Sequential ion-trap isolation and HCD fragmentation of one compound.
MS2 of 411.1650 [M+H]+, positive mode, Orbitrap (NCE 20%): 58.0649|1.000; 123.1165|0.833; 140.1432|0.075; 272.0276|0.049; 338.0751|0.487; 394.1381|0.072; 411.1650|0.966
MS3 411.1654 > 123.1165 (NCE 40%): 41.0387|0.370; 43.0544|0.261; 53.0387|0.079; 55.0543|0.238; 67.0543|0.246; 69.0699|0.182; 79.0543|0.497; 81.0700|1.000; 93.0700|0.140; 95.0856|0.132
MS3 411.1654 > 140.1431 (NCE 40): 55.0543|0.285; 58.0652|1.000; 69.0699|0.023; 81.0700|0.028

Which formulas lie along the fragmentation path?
C20H32BrN2O2+ -(C11H17BrN2O2)-> C9H15+
C20H32BrN2O2+ -(C11H14BrNO2)-> C9H18N+
Determine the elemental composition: C20H31BrN2O2
Molecular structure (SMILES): CC(C)c1ccc(OCC(=O)NC2CC(C)(C)NC(C)(C)C2)c(Br)c1
